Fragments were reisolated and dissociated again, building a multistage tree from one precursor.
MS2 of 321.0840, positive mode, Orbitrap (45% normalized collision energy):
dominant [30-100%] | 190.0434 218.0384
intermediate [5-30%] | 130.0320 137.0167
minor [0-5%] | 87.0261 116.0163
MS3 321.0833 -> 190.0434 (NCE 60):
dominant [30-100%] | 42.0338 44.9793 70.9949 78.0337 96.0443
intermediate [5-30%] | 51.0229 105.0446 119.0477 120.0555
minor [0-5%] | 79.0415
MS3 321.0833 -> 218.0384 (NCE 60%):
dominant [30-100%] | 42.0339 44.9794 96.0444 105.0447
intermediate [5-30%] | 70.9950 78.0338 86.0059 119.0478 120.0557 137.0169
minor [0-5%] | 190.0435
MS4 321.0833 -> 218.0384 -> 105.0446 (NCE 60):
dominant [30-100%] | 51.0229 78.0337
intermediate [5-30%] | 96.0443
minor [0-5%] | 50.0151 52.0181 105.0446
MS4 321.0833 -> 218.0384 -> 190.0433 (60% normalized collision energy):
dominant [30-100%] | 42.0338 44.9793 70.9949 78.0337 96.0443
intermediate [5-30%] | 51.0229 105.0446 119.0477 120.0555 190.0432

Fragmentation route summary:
C14H17N4OS2+ -(C5H9NOS)-> C9H8N3S+
C14H17N4OS2+ -(C4H9NS)-> C10H8N3OS+ -(CO)-> C9H8N3S+
Which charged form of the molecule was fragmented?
[M+H]+
Which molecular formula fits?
C14H16N4OS2
Tentative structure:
Cc1nc(Nc2ccccn2)sc1C(=O)N1CCSCC1
Name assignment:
N-[4-METHYL-5-(THIOMORPHOLINE-4-CARBONYL)-1,3-THIAZOL-2-YL]PYRIDIN-2-AMINE
